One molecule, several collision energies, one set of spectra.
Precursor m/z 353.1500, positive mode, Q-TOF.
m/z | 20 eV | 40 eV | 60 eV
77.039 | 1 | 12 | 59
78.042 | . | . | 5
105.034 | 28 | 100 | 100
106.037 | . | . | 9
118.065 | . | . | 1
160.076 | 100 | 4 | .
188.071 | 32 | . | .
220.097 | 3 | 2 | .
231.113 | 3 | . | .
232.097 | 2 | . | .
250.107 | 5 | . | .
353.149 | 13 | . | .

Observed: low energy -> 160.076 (C10H10NO+) base peak; high energy -> 105.034 (C7H5O+) base peak.
ADDUCT	[M+H]+
FORMULA	C20H20N2O4
SMILES	O=C(Nc1ccc2c(c1)OCCCO2)C1CCN1C(=O)c1ccccc1
NAME	1-benzoyl-N-(3,4-dihydro-2H-1,5-benzodioxepin-7-yl)azetidine-2-carboxamide
